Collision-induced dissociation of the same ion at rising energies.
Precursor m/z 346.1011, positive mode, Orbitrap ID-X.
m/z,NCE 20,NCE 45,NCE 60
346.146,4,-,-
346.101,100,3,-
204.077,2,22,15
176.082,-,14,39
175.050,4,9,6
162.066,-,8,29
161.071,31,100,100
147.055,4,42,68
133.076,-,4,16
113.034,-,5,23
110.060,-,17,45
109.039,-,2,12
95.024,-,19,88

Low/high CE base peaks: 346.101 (C17H17FN3O2S+) / 161.071 (C9H9N2O+).
1. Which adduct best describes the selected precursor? [M+H]+
2. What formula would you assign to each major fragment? 204.077 C10H10N3O2+; 176.082 C9H10N3O+; 162.066 C8H8N3O+; 161.071 C9H9N2O+; 147.055 C8H7N2O+; 133.076 C8H9N2+; 110.060 C6H8NO+
3. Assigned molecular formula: C17H16FN3O2S
4. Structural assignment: Cn1nccc1-c1ccc(CNC(=O)CSc2ccc(F)cc2)o1
